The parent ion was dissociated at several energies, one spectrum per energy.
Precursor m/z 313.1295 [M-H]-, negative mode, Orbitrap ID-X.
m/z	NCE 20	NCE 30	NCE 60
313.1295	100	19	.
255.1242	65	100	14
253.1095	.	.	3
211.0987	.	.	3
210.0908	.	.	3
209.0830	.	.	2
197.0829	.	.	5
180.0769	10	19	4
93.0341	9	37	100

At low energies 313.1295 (C16H17N4O3-) dominates the spectrum; 93.0341 (C6H5O-) does so at high energies.
FORMULA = C16H18N4O3
NAME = N-[2-(MORPHOLIN-4-YL)PYRIMIDIN-5-YL]-2-PHENOXYACETAMIDE
SMILES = O=C(COc1ccccc1)Nc1cnc(N2CCOCC2)nc1
